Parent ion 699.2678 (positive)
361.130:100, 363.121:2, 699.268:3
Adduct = [2M+Na]+
Formula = C17H23ClN2O3
Instrument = Bruker timsTOF Pro 2
Collision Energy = 20 eV
Ccs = 277.4
